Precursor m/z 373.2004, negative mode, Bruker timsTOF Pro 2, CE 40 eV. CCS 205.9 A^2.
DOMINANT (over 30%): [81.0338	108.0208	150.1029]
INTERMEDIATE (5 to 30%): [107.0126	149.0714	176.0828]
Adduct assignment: [M+HCOO]-. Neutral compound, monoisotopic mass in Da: 328.2012. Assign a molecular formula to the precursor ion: C18H25N6O3-. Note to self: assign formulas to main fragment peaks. 150.1029 C8H12N3-, 149.0714 C8H9N2O-, 108.0208 C4H2N3O-. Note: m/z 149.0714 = C8H9N2O-. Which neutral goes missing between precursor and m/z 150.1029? C10H13N3O3. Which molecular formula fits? C17H24N6O. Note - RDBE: 9. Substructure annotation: urea, pyrazole. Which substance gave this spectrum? 1-(1-cyclopentyl-1H-pyrazol-4-yl)-3-[1-(1-cyclopropylethyl)-1H-pyrazol-4-yl]urea. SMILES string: CC(C1CC1)n1cc(NC(=O)Nc2cnn(C3CCCC3)c2)cn1.
